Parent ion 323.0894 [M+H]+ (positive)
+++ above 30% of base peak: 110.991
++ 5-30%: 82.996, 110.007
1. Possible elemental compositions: C11H19Cl2F3N2O (-1.6 ppm), C15H18N2O2S2 (+3.6 ppm), C9H21Cl2FN4OS (+7.5 ppm), C20H18S2 (-8.9 ppm), C14H17F3O3S (-9.1 ppm); 87 CHNOPSFCl formulas within 10 ppm
2. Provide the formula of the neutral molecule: C15H18N2O2S2
3. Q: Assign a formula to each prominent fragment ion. 110.991 C5H3OS+, 110.007 C5H4NS+, 82.996 C4H3S+
4. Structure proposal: CC(C)C(CNC(=O)c1cccs1)NC(=O)c1cccs1
5. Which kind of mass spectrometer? Bruker timsTOF Pro 2
6. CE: 60 eV
7. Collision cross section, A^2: 175.4
